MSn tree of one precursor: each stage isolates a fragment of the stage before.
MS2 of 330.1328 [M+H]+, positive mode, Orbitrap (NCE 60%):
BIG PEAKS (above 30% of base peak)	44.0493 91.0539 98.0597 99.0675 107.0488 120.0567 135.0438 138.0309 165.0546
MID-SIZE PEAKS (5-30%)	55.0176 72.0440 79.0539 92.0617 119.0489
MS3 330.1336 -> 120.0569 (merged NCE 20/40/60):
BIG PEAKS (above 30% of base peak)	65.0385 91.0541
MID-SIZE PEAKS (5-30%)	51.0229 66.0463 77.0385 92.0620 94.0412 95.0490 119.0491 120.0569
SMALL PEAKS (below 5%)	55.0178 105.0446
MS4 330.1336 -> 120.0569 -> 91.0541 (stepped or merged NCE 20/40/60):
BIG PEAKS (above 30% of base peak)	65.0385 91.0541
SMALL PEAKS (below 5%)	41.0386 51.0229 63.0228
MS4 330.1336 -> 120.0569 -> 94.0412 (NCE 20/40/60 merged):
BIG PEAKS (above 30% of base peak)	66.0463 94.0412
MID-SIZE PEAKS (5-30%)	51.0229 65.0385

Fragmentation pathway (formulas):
C18H20NO5+ -(C10H12NO4)-> C8H8O+ -(CHO)-> C7H7+
C18H20NO5+ -(C10H12NO4)-> C8H8O+ -(C2H2)-> C6H6O+
{"formula": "C18H19NO5", "smiles": "CC(Oc1ccc2c(c1)OCO2)C(=O)NCCOc1ccccc1"}
